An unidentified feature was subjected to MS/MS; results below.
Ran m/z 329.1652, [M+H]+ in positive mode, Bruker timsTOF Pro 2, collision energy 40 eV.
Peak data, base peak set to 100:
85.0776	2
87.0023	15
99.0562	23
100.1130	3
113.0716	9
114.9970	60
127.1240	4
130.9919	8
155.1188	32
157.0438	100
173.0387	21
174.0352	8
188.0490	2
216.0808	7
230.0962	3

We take [M+H]+, so the intact neutral weighs 329.1652 - 1.0073 = 328.1579 Da.
Entry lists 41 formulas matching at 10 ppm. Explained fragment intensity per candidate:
C14H24N4O3S +3.1 ppm, 95%
C9H22F2N8OS -8.0 ppm, 87%
C19H24N2OS -9.2 ppm, 83%
The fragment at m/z 130.9919 argues against C9H22F2N8OS, since only C14H24N4O3S gives a fit, namely C3H3N2O2S+.
Scoring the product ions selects C14H24N4O3S (mass error +3.1 ppm, RDBE 5).
Proposed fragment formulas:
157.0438 C6H9N2OS+, loss of C8H16N2O2
155.1188 C8H15N2O+, loss of C6H10N2O2S
130.9919 C3H3N2O2S+, loss of C11H22N2O
114.9970 C3H3N2OS+, loss of C11H22N2O2
113.0716 C5H9N2O+, loss of C9H16N2O2S
99.0562 C4H7N2O+, loss of C10H18N2O2S
87.0023 C2H3N2S+, loss of C12H22N2O3
Fragment-to-structure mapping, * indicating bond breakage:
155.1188 *N1CCN(CC(C)C)C(=O)C1
130.9919 *n1cnc(S(*)(=O)=O)c1
113.0716 *CN1CCN(*)CC1=O
99.0562 *N1CCN(*)C(=O)C1
Identified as 1-(2-methylpropyl)-4-{[1-(propan-2-yl)-1H-imidazol-4-yl]sulfonyl}piperazin-2-one (C14H24N4O3S); SMILES: CC(C)CN1CCN(S(=O)(=O)c2cn(C(C)C)cn2)CC1=O
